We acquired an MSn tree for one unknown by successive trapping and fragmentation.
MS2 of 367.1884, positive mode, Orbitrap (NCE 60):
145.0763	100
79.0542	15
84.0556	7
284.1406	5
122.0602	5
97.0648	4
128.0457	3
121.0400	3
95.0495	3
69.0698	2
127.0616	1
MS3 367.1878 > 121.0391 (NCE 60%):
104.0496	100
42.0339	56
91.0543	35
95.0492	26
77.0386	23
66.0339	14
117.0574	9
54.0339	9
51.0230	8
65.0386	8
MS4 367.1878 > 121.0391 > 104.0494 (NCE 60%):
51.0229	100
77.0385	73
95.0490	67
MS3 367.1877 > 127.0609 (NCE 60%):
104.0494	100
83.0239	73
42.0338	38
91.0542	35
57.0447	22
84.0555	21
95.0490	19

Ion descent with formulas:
C19H23N6O2+ -(C15H16N2O)-> C4H7N4O+
By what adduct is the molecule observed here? [M+H]+. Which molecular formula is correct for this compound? C19H22N6O2. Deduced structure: Cn1ncnc1C(=O)NC1CC(Cn2ccnc2-c2ccccc2)CC1O.
